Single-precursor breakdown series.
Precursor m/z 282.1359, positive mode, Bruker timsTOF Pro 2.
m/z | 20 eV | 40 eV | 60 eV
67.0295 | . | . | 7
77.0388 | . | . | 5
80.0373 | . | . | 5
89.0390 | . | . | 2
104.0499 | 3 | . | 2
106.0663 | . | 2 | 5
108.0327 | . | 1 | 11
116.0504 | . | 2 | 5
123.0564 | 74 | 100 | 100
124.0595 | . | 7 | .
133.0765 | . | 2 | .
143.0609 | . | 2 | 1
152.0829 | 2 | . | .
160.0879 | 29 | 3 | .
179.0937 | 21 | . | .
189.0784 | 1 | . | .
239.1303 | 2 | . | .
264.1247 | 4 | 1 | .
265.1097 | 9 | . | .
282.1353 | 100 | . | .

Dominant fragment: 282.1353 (C15H16N5O+) at low energy, 123.0564 (C6H7N2O+) at high energy.
ADDUCT: [M+H]+
FRAGMENTS: 160.0879 C9H10N3+, 123.0564 C6H7N2O+
FORMULA: C15H15N5O
SMILES: CCc1cc(C(=O)Nc2cnn(-c3ccccc3)c2)[nH]n1
NAME: 3-ethyl-N-(1-phenyl-1H-pyrazol-4-yl)-1H-pyrazole-5-carboxamide
